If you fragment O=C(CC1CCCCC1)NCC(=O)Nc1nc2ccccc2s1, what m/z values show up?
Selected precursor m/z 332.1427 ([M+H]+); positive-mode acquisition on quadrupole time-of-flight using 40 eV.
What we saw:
97.1017 123 C7H13+
124.0221 22
125.0966 98 C8H13O+
151.0330 999 C7H7N2S+
163.0329 38 C8H7N2S+
Ion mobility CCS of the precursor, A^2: 182.4
